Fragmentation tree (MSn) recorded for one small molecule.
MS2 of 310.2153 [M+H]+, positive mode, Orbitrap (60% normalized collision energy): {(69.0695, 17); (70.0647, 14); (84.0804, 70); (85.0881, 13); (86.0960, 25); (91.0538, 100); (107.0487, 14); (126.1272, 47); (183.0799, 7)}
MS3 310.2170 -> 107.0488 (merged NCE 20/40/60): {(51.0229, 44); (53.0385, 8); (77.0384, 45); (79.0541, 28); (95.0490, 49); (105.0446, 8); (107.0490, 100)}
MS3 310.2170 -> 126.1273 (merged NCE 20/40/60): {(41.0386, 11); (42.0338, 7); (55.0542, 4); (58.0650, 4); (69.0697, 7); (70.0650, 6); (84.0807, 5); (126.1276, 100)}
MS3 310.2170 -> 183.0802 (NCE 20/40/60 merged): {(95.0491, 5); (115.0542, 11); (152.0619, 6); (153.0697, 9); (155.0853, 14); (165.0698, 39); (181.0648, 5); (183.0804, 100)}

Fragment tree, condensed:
C21H28NO+ -(C14H21N)-> C7H7O+
C21H28NO+ -(C13H12O)-> C8H16N+
C21H28NO+ -(C8H17N)-> C13H11O+
Composition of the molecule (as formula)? C21H27NO. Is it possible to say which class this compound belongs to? Benzene and substituted derivatives / Diphenylmethanes. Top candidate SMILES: CC(COc1ccccc1Cc1ccccc1)N1CCCCC1. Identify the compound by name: Benproperine.
